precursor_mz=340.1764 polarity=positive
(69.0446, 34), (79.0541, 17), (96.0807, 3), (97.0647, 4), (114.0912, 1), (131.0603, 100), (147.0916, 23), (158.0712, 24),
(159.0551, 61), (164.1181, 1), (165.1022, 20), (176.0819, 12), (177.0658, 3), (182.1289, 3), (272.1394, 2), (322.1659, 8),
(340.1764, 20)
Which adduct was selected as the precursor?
[M+H]+
Possible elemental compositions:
C15H25ClF3N3 (+0.6 ppm), C10H25N7O4S (+0.7 ppm), C18H21N5O2 (-1.2 ppm), C15H30FNO2S2 (-3.2 ppm); 17 CHNOPSFCl formulas within 5 ppm
So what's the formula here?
C18H21N5O2
Assign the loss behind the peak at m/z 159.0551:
C9H15N3O
Please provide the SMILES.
O=C(Cc1c[nH]c2cccnc12)NC1CC(Cn2cccn2)CC1O
MS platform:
Orbitrap ID-X
CE:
NCE 30
